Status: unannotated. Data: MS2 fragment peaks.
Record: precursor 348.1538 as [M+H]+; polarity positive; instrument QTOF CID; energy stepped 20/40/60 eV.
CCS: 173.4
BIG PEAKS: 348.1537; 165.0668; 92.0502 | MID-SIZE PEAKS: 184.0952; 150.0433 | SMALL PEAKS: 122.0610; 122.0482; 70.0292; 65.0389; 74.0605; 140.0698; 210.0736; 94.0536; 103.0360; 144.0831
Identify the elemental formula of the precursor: C15H21F3N3O3+. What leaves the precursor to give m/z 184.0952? C8H8N2O2. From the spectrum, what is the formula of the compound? C15H20F3N3O3. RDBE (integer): 6. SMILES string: C1CN(C(=O)Nc2nc(C)ccc2OC)CC(CC)(C(F)(F)F)O1.
